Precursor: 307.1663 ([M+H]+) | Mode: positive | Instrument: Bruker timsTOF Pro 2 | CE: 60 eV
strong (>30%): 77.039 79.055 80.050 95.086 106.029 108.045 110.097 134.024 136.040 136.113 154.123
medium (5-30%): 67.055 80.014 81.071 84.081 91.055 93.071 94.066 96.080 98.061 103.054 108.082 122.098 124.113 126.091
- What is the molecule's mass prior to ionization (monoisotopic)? 306.1580
- m/z 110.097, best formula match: C7H12N+
- Seeing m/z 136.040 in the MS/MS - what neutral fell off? C9H17NO2
- Which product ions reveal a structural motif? 77.039 = phenyl
- Which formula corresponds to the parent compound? C16H22N2O4
- Structure, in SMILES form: CN1CCCCC1CCC(=O)Nc1ccc(O)c(C(=O)O)c1
